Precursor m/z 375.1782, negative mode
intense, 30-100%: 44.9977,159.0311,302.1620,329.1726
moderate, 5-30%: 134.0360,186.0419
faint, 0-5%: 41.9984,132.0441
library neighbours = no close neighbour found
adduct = [M+HCOO]-
formula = C16H22N6O2
fragments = 329.1726 C16H21N6O2-, 302.1620 C15H20N5O2-, 186.0419 C8H4N5O-, 134.0360 C6H4N3O-, 132.0441 C6H4N4-
smiles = COCC1(C)CCN(C(=O)Nc2cnn(-c3ncccn3)c2)CC1
instrument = Orbitrap ID-X, MSn scans merged into one pseudo-MS2
collision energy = merged NCE 20/30/40/60
